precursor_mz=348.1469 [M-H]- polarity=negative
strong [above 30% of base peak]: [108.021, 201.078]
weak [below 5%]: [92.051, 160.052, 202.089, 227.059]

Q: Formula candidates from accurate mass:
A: C19H19N5O2 (+0.9 ppm), C10H26Cl2FN7O (-5.2 ppm), C13H21F2N5O4 (-5.7 ppm), C17H18F3N5 (+7.9 ppm), C9H22F3N7O2S (+9.7 ppm); 54 CHNOPSFCl formulas within 10 ppm
Q: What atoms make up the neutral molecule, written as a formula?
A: C19H19N5O2
Q: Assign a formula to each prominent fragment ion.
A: 201.078 C10H9N4O-, 108.021 C4H2N3O-, 92.051 C6H6N-
Q: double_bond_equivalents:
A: 13
Q: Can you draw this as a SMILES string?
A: NC(=O)Nc1cccc(C(=O)Nc2ccnn2CCc2ccccc2)c1
Q: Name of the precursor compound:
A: 3-(carbamoylamino)-N-[1-(2-phenylethyl)-1H-pyrazol-5-yl]benzamide
Q: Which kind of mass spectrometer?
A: Bruker timsTOF Pro 2
Q: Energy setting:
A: 40 eV
Q: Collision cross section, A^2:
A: 186.6
